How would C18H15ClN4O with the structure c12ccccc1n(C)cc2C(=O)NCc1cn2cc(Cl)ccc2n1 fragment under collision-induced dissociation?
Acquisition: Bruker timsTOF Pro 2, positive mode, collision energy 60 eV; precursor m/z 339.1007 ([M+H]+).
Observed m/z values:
strong (>30%): 103.0548 130.0657 [C9H8N+] 158.0606 [C10H8NO+]
medium (5-30%): 77.0394 [C6H5+] 128.0502 [C9H6N+]
weak (<5%): 139.0065
